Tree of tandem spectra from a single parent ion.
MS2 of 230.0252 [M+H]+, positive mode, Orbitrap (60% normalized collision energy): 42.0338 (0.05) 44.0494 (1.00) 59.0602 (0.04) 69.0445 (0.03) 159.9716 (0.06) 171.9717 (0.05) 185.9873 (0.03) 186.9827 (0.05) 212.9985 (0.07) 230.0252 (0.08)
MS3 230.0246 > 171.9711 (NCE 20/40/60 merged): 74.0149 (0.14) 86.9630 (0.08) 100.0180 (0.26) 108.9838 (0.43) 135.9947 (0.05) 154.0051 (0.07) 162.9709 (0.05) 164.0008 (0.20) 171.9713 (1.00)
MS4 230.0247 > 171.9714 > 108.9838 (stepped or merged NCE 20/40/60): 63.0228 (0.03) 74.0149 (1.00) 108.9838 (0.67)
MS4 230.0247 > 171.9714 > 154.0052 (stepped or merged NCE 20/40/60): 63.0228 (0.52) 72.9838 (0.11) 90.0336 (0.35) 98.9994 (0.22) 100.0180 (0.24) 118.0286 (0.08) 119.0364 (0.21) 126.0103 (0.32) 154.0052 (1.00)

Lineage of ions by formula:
C9H10Cl2N3+ -(C2H6N2)-> C7H4Cl2N+ -(CH2ClN)-> C6H2Cl+
What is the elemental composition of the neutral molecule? C9H9Cl2N3. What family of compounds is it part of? Benzenoids > Benzene and substituted derivatives > Halobenzenes. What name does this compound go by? clonidine. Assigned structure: Clc1cccc(Cl)c1NC1=NCCN1.
